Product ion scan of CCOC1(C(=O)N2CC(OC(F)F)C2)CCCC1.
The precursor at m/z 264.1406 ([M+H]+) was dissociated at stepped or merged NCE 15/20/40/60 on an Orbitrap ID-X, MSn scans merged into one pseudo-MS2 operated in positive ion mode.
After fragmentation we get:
strong (>30%): 56.0130 85.0647 95.0491 113.0960 218.0988
medium (5-30%): 67.0541 150.0361 264.1403
